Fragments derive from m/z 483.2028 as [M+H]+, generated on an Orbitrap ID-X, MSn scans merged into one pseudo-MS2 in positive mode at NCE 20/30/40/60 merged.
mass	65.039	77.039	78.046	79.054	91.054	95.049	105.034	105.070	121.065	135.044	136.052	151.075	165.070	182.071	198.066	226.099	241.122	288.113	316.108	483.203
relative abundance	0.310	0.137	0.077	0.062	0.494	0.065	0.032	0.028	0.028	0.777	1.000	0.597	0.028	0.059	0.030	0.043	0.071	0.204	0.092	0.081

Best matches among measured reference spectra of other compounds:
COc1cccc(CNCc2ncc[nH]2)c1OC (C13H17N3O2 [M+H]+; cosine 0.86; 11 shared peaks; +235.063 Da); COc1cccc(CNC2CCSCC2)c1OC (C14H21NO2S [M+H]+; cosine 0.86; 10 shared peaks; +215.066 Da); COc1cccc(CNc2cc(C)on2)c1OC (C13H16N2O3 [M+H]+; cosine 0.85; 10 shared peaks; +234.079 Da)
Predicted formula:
C28H26N4O4
Give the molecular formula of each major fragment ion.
288.113 C18H14N3O+, 151.075 C9H11O2+, 136.052 C8H8O2+, 135.044 C8H7O2+, 91.054 C7H7+
Present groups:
amide, methoxy, benzene ring, indole, pyrimidine
Output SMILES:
COc1cccc(CNC(=O)Cn2c3ccccc3c3ncn(Cc4ccccc4)c(=O)c32)c1OC
